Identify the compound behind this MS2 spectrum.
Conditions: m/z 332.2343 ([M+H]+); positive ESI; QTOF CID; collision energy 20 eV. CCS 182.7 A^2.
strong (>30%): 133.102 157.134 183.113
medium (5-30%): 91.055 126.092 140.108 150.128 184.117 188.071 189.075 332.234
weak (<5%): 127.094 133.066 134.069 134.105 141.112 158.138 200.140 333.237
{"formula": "C19H29N3O2", "smiles": "CNC(=O)C1CCC(NC(=O)NC(c2ccccc2)C(C)C)CC1"}
